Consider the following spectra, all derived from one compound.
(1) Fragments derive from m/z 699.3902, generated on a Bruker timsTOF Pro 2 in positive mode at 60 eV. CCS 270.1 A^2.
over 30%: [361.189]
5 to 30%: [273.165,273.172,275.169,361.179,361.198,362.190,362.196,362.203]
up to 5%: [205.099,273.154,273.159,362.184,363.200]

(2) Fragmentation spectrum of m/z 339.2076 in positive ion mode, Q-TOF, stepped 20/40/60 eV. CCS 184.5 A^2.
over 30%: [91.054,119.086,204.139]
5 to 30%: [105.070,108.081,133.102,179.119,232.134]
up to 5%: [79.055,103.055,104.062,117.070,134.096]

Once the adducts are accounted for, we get 338.2005 from 699.3902 as [2M+Na]+; 338.2003 from 339.2076 as [M+H]+.
Formula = C21H26N2O2
Fragments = from the [M+H]+ precursor, 232.134 C14H18NO2+; 204.139 C13H18NO+; 119.086 C9H11+; 108.081 C7H10N+; 91.054 C7H7+
Smiles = CCc1ccc(CCC(=O)NC(C)C(=O)NCc2ccccc2)cc1
